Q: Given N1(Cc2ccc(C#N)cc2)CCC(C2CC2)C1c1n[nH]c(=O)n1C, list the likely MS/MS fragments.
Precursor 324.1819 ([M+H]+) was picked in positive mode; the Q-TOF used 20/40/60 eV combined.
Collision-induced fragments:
89.039   9
116.050   72
225.139   100
324.183   6
